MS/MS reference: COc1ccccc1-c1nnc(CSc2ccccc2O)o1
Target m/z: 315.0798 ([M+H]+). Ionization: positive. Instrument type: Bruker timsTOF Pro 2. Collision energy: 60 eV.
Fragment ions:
77.039=0.28 "C6H5+"
79.055=0.04 "C6H7+"
92.027=0.07 "C6H4O+"
105.035=0.02 "C7H5O+"
120.021=0.02
135.045=1.00
CCS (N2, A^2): 165.9
